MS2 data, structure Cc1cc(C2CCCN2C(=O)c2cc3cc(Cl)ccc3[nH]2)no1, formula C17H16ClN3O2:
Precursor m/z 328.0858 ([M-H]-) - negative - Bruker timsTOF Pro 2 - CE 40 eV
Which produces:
#Ion m/z	relative abundance	Annotation
82.031	100	C4H4NO-
149.004	21	C8H4ClN-
150.012	51	C8H5ClN-
217.014	2
245.049	26	C13H10ClN2O-
CCS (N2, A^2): 179.3
